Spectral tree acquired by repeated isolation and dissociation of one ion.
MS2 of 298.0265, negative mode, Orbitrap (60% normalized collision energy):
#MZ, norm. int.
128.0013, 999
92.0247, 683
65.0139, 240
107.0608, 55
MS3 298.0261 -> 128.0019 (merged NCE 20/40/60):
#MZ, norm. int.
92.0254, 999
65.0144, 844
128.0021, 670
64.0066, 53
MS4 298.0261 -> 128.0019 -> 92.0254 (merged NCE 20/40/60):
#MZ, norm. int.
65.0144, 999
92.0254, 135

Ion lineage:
C11H10Cl2N5O- -(C7H7ClN2O)-> C4H3ClN3- -(ClH)-> C4H2N3-
Ionized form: [M+Cl]-. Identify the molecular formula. C11H10ClN5O. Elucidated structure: Cc1ccc(NC(=O)Nc2cncc(Cl)n2)cn1.
